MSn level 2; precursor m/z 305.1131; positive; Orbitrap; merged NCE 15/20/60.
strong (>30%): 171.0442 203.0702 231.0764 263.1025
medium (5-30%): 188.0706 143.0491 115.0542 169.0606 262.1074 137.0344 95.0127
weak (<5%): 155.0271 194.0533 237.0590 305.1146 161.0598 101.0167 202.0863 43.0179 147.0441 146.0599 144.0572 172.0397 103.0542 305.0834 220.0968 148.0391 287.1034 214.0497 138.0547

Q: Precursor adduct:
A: [M+H]+
Q: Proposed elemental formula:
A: C15H16N2O5
Q: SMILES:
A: COC(=O)C1C2c3ccccc3OC1(C)NC(=O)N2C(C)=O
Q: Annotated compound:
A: (Chimeric precursor selection)
